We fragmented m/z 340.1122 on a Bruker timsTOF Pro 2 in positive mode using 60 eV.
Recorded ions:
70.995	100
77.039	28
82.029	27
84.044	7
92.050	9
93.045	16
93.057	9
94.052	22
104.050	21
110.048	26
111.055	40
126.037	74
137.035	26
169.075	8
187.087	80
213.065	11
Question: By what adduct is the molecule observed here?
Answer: [M+H]+
Question: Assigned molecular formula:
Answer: C18H17N3O2S
Question: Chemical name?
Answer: 2-(2-ethyl-1,3-thiazol-4-yl)-N-(4-phenoxypyridin-3-yl)acetamide
Question: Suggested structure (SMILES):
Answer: O(c1ccccc1)c1ccncc1NC(=O)Cc1csc(CC)n1
